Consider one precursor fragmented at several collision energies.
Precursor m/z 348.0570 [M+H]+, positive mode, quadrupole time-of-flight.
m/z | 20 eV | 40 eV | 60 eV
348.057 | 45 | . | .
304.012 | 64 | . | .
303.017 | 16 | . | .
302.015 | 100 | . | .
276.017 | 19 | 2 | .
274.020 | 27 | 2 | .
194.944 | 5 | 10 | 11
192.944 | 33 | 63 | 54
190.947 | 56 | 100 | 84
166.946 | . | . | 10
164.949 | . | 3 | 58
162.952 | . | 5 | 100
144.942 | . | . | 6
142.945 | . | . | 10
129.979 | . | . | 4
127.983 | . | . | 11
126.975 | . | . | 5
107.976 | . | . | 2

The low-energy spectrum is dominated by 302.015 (C13H11Cl2FNO2+), the high-energy spectrum by 162.952 (C6H2Cl2F+).
- Propose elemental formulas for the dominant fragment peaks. 302.015 C13H11Cl2FNO2+, 274.020 C12H11Cl2FNO+, 190.947 C7H2Cl2FO+, 162.952 C6H2Cl2F+, 127.983 C6H2ClF+
- What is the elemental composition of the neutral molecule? C15H16Cl2FNO3
- Output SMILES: c1c(F)c(Cl)cc(Cl)c1C(=O)N1CCCC(C(=O)OCC)C1
